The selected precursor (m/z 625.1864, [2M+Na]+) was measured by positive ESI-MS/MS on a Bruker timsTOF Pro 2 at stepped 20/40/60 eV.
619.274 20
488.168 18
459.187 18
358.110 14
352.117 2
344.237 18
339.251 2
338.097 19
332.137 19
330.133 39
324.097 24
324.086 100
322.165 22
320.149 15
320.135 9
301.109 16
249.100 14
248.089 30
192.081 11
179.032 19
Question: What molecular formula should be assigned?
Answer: C13H19NO5S
Question: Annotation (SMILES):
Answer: Cc1cc(S(=O)(=O)N2CCOCC23CCOC3)c(C)o1
